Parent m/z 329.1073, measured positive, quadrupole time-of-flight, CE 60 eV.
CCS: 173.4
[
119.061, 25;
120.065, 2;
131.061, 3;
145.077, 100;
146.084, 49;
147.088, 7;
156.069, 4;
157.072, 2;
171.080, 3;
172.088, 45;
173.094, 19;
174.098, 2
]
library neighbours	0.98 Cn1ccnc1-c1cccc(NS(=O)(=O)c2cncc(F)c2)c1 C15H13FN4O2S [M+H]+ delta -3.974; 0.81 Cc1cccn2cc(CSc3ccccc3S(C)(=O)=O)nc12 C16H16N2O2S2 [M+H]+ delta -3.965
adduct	[M+H]+
candidate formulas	C16H16N4O2S (+1.9 ppm), C18H14F2N2O2 (-7.0 ppm), C12H22ClFN2O3S (-7.2 ppm); 72 CHNOPSFCl formulas within 10 ppm
formula	C16H16N4O2S
fragments	172.088 C10H10N3+, 156.069 C10H8N2+, 145.077 C9H9N2+
smiles	Cc1ccc(S(=O)(=O)Nc2cccc(-c3nccn3C)c2)cn1
